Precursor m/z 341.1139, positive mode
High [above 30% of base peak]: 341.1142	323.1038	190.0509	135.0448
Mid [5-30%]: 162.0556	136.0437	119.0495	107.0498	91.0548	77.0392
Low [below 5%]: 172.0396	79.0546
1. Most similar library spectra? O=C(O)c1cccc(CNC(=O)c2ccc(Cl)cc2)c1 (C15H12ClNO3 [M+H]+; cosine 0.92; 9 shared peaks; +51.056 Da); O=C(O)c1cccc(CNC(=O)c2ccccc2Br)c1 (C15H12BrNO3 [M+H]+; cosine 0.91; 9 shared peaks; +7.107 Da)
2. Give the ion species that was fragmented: [M+H]+
3. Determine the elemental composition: C18H16N2O5
4. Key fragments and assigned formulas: 323.1038 C18H15N2O4+, 190.0509 C10H8NO3+, 135.0448 C8H7O2+
5. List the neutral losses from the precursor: H2O (water) to 323.1038
6. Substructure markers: 91.0548 = benzyl/tropylium; 77.0392 = phenyl
7. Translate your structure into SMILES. CC1Oc2c(cccc2C(=O)NCc2cccc(C(=O)O)c2)NC1=O
8. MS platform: Bruker timsTOF Pro 2
9. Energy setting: 20/40/60 eV combined
10. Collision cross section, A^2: 182.3
